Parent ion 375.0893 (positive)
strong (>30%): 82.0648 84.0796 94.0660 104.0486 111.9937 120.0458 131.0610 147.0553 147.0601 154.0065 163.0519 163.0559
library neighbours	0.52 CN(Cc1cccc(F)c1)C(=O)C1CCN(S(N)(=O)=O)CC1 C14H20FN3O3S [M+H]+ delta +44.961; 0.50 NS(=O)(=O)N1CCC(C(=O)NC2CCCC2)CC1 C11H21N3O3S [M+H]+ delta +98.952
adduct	[M+H]+
neutral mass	374.0816
formula	C14H19ClN4O4S
diagnostic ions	84.0796 = tetrahydropyridinium (piperidine type)
smiles	CNC(=O)c1cc(NC(=O)C2CCN(S(N)(=O)=O)CC2)ccc1Cl
instrument	Bruker timsTOF Pro 2
collision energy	60 eV
ccs	177.3
